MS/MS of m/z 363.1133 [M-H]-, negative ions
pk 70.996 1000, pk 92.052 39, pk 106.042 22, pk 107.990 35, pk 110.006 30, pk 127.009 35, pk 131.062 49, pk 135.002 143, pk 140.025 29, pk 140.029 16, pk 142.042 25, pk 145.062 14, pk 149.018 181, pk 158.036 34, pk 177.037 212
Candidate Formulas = C16H20N4O4S (+0.1 ppm), C14H14F2N8O2 (-0.6 ppm), C11H18F2N8O2S (-9.8 ppm); 111 CHNOPSFCl formulas within 10 ppm
Formula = C16H20N4O4S
Fragments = 149.018 C7H5N2S-, 110.006 C5H4NS-, 107.990 C5H2NS-, 92.052 C6H6N-
Smiles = c1c(-c2nc(C)c(C(=O)N(CC(=O)O)C3CCOCC3)s2)cnn1C
Instrument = Bruker timsTOF Pro 2
Collision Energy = 60 eV
Ccs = 197.0
